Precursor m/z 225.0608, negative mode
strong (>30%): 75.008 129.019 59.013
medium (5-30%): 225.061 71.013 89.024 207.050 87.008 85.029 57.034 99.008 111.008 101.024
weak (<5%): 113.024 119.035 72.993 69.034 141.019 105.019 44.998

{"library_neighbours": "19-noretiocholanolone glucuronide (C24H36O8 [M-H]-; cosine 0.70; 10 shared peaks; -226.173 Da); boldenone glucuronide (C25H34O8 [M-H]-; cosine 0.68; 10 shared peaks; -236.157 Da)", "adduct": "[M-H]-", "formula": "C7H14O8", "fragments": "207.050 C7H11O7-, 129.019 C5H5O4-, 89.024 C3H5O3-, 87.008 C3H3O3-, 85.029 C4H5O2-, 75.008 C2H3O3-, 71.013 C3H3O2-, 59.013 C2H3O2-", "neutral_losses": "H2O (water) to 207.050", "diagnostic_ions": "59.013 = acetate or sugar cross-ring ion", "smiles": "O=C(O)C(O)C(O)C(O)C(O)C(O)CO", "name": "Glucoheptonic acid", "instrument": "Orbitrap ID-X", "collision_energy": "NCE 30"}
